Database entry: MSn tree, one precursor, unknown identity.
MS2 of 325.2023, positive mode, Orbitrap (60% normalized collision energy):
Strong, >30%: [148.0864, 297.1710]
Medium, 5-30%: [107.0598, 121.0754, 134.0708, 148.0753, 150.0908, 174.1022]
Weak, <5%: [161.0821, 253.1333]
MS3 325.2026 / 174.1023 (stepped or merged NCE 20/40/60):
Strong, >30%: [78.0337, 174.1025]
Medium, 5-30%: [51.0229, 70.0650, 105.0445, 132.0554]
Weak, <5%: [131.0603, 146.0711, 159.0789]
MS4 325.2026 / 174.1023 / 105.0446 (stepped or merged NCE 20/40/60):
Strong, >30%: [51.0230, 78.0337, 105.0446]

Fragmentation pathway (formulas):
C19H25N4O+, minus C9H13NO gives C10H12N3+, minus C4H7N gives C6H5N2+
ADDUCT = [M+H]+
FORMULA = C19H24N4O
SMILES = COc1cccc(N2CCN(c3cc(C4CCC4)ncn3)CC2)c1
